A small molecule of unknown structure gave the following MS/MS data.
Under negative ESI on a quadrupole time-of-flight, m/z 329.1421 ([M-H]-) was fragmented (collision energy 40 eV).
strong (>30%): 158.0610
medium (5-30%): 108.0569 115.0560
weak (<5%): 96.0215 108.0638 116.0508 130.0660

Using [M-H]-, the arithmetic 329.1421 + 1.0073 gives 330.1494 Da for M.
Within 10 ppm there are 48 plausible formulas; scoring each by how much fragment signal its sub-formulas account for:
C17H19FN4O2 +0.5 ppm, 100%
C14H20F2N4O3 -2.9 ppm, 100%
C10H16F2N10O +5.2 ppm, 100%
C12H22N6O3S +6.0 ppm, 100%
Tied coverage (C17H19FN4O2 / C14H20F2N4O3). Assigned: C17H19FN4O2 | +0.5 ppm | RDBE 10
The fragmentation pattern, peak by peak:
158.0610 C10H8NO-, loss of C7H10FN3O
130.0660 C9H8N-, loss of C8H10FN3O2
116.0508 C8H6N-, loss of C9H12FN3O2
108.0569 C5H6N3-, loss of C12H12FNO2
Interpreted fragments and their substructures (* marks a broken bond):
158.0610 *NC(=O)C1(c2ccccc2*)CC1
Match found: C17H19FN4O2 / O=C(NCC1CCOC1c1ncn[nH]1)C1(c2ccccc2F)CC1
